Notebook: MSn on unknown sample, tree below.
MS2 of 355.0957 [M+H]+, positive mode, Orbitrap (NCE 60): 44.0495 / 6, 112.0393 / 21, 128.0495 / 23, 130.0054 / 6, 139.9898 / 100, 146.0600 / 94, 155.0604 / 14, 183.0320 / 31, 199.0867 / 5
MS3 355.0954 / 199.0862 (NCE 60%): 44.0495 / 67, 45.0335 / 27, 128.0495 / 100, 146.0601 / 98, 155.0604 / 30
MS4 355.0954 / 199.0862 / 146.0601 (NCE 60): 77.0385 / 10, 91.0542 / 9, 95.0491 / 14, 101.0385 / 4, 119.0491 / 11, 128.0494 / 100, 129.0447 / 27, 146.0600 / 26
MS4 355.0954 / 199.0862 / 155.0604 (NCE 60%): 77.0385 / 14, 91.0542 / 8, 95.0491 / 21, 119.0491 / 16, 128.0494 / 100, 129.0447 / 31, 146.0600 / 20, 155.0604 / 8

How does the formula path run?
C18H16ClN4O2+, minus C6H5ClN2O gives C12H11N2O+, minus C3H3N gives C9H8NO+
C18H16ClN4O2+, minus C6H5ClN2O gives C12H11N2O+, minus C2H4O gives C10H7N2+
Provide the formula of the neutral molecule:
C18H15ClN4O2
Any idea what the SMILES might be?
c1cccc2nc(C(=O)NCCNC(=O)c3cccnc3Cl)ccc12
